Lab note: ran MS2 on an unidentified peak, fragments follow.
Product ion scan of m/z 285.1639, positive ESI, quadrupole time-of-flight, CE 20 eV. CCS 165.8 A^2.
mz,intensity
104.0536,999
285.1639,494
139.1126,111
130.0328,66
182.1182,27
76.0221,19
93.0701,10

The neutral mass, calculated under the [M+H]+ assumption, is 285.1639 - 1.0073 = 284.1566 Da.
Tolerance 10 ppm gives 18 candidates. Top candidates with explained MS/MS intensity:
C14H24N2O2S +2.7 ppm, 100%
C9H25ClN6S +5.7 ppm, 85%
C7H21FN8OS +8.2 ppm, 88%
Fragment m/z 139.1126 (C9H15O+) is derivable from C14H24N2O2S only; C7H21FN8OS lacks the atoms for it.
Highest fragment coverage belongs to C14H24N2O2S, which deviates by +2.7 ppm and has RDBE 4.
Consistent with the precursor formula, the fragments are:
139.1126 C9H15O+, loss of C5H10N2OS
130.0328 C5H8NOS+, loss of C9H17NO
104.0536 C4H10NS+, loss of C10H15NO2
Fragments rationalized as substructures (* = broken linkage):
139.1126 *C1C2CCCOC2C1(C)C
130.0328 *C(=O)N1CCSCC1
104.0536 *N1CCSCC1
This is N-{8,8-dimethyl-2-oxabicyclo[4.2.0]octan-7-yl}thiomorpholine-4-carboxamide (C14H24N2O2S): CC1(C)C(NC(=O)N2CCSCC2)C2CCCOC21
